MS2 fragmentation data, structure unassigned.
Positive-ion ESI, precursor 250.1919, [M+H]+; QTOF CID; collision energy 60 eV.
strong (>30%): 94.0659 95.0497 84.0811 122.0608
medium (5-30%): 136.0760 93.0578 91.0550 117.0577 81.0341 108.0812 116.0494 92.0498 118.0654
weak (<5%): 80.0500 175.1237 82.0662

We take [M+H]+, so the intact neutral weighs 250.1919 - 1.0073 = 249.1846 Da.
5 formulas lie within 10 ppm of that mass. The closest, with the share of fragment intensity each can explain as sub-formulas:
C14H23N3O +2.1 ppm, 97%
C11H24FN3O2 -2.5 ppm, 16%
C12H28NO2P -4.6 ppm, 13%
C7H20FN9 +8.2 ppm, 29%
The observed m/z 122.0608 matches C7H8NO+, which is contained in C14H23N3O and absent from C7H20FN9.
Record: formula C14H23N3O; mass accuracy +2.1 ppm; RDBE 5; chosen by fragment support.
Can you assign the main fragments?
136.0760 C8H10NO+, loss of C6H14N2
122.0608 C7H8NO+, loss of C7H16N2
117.0577 C8H7N+, loss of C6H17N2O
94.0659 C6H8N+, loss of C8H16N2O
93.0578 C6H7N+, loss of C8H17N2O
91.0550 C7H7+, loss of C7H17N3O
84.0811 C5H10N+, loss of C9H14N2O; tetrahydropyridinium (piperidine type)
Fragment-to-structure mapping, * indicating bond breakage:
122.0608 *Cc1nc(C)ccc1O
93.0578 *c1ccc(C)nc1*
Candidate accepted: Cc1ccc(O)c(CN2CCCC(N(C)C)C2)n1, C14H23N3O.
